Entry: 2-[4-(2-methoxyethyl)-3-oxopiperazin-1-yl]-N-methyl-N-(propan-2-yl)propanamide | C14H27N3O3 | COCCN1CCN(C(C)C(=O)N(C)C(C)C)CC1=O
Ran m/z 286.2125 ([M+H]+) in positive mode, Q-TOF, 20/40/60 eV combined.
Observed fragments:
70.0661[3]
82.0661[3]
100.0763[7]
102.0920[6]
114.0920[2]
125.1079[2]
153.1030[14]
157.1343[14]
185.1295[100]
258.2185[3]
286.2134[5]
